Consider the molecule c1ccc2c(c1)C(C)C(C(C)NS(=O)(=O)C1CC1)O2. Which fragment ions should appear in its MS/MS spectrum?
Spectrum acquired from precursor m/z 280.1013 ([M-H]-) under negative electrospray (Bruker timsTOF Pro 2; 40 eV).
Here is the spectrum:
High (over 30%): [105.0019 / 120.0122 / 160.0434]
Mid (5 to 30%): [79.9817 / 133.0655]
Low (up to 5%): [63.9637 / 78.9738 / 119.0492 / 121.0646 / 146.0277 / 176.1077]
CCS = 164.2
